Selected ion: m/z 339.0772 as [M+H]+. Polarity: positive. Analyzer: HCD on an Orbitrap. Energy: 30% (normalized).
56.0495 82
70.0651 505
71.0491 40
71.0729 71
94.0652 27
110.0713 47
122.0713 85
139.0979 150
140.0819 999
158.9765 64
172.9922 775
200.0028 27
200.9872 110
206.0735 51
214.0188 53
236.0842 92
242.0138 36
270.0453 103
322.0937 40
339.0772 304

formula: C15H16Cl2N4O
fragments: 270.0453 C13H14Cl2NO+, 200.9872 C9H7Cl2O+, 172.9922 C8H7Cl2+, 139.0979 C6H11N4+, 70.0651 C4H8N+
rdbe: 9
smiles: O=C(CCc1c(Cl)cccc1Cl)N1CC(Cn2ccnn2)C1
